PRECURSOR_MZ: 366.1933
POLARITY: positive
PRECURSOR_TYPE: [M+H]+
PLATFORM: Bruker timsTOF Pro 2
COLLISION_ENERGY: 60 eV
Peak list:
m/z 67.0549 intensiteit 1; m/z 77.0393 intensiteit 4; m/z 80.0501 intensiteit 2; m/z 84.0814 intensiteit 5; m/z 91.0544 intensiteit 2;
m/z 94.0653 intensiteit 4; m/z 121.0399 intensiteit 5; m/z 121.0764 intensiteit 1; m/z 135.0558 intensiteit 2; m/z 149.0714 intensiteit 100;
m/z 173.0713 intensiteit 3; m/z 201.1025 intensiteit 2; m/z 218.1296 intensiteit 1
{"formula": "C20H23N5O2", "fragments": "149.0714 C8H9N2O+; 121.0399 C6H5N2O+; 94.0653 C6H8N+; 84.0814 C5H10N+; 77.0393 C6H5+", "smiles": "O=C(c1[nH]nc2c1CCCC2)N1CCC(n2c(=O)[nH]c3ccccc32)CC1"}
